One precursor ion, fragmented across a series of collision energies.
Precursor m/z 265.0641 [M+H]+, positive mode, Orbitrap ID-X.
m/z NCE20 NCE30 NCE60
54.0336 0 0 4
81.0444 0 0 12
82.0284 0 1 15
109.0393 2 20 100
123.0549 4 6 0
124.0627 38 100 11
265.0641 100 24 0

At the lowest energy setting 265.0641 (C12H13N2O3S+) is the base peak; at the highest, 109.0393 (C5H5N2O+) is.
- Formula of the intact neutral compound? C12H12N2O3S
- Proposed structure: COc1ccc(NS(=O)(=O)c2ccccc2)cn1
